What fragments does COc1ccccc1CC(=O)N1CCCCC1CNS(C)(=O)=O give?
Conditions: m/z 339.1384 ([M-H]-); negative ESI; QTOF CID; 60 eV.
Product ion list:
63.963   36 "O2S-", 64.970   36 "HO2S-", 78.986   65 "CH3O2S-", 91.981   100 "CH2NO2S-", 93.997   47 "CH4NO2S-", 106.041   2 "C7H6O-", 108.011   5 "C2H6NO2S-", 191.086   81 "C7H15N2O2S-"
CCS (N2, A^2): 177.8
